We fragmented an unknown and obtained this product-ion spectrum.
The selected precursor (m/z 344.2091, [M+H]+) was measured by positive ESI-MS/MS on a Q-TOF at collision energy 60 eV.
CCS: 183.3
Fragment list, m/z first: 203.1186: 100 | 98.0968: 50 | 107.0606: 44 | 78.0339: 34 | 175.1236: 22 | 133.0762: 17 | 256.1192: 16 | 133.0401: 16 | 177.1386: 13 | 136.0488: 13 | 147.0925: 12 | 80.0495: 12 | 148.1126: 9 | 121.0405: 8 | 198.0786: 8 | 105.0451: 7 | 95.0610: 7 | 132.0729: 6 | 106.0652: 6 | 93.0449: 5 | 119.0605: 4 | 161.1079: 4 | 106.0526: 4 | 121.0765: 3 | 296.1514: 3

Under [M+H]+, neutral M equals 344.2091 - 1.0073 = 343.2018 Da.
10 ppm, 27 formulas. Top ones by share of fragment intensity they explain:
C15H26FN5O3 -0.4 ppm, 64%
C16H30N3O3P -1.9 ppm, 64%
C18H25N5O2 +2.9 ppm, 95%
C13H26ClN9 +5.4 ppm, 93%
NOTE: C18H25N5O2 and C13H26ClN9 tie on coverage -> reporting C18H25N5O2 (+2.9 ppm, RDBE 9)
Breaking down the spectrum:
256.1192 C13H14N5O+, loss of C5H12O
203.1186 C12H15N2O+, loss of C6H11N3O
175.1236 C11H15N2+, loss of C7H11N3O2
133.0762 C8H9N2+, loss of C10H17N3O2
107.0606 C6H7N2+, loss of C12H19N3O2
98.0968 C6H12N+, loss of C12H14N4O2
78.0339 C5H4N+, loss of C13H22N4O2
Candidate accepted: COCCn1ccc(NC(=O)c2ccc(N3CCC(C)CC3)nc2)n1, C18H25N5O2.
